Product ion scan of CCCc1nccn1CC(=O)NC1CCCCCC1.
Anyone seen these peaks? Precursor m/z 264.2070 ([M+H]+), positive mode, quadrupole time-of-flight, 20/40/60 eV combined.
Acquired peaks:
- intense: 264.208 [C15H26N3O+] 111.092 [C6H11N2+]
- moderate: 168.114 [C8H14N3O+] 82.053 [C4H6N2+] 96.068 [C5H8N2+] 151.087 [C8H11N2O+]
- faint: 81.045 [C4H5N2+] 95.061 [C5H7N2+] 109.076 [C6H9N2+] 123.092 [C7H11N2+]
